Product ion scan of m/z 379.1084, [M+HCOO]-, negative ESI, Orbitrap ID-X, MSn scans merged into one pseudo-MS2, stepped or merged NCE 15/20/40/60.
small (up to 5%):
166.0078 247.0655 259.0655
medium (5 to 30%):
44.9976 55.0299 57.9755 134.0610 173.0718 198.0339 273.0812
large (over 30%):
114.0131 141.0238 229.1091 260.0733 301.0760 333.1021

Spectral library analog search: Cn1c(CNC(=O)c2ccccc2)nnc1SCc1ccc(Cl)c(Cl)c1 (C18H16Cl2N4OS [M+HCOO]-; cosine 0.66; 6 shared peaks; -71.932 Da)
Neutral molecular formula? C15H18N4O3S
Give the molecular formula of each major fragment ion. 333.1021 C15H17N4O3S-; 301.0760 C14H13N4O2S-; 229.1091 C12H13N4O-; 141.0238 C4H5N4S-; 114.0131 C3H4N3S-
Which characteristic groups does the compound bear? ester; amide; methoxy; thioether; benzene ring
Please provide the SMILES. COC(=O)CSc1nnc(CNC(=O)c2cccc(C)c2)n1C
